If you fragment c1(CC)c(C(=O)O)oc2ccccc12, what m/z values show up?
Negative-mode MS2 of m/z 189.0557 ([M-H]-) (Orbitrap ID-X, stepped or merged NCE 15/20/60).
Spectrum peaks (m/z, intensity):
30-100%: 145.065
5-30%: 101.039; 117.070; 189.055
